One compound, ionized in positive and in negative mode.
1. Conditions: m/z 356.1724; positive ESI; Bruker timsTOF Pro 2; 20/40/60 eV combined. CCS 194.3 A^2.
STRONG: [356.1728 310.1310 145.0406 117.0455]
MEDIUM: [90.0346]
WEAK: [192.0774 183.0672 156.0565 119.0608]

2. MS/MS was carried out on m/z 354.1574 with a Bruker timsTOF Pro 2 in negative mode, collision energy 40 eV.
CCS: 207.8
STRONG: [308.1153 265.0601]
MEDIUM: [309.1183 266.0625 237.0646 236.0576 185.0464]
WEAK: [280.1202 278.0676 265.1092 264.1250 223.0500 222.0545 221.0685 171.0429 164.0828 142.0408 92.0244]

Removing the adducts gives 355.1651 from 356.1724 as [M+H]+, 355.1647 from 354.1574 as [M-H]-.
Formula: C18H21N5O3
Fragments: from the [M-H]- precursor, 308.1153 C16H14N5O2-, 280.1202 C15H14N5O-, 278.0676 C14H8N5O2-, 265.1092 C15H13N4O-, 236.0576 C12H6N5O-
Smiles: CCCCc1nc(NC(=O)c2ccc3nccn3c2)c(C(=O)OCC)[nH]1
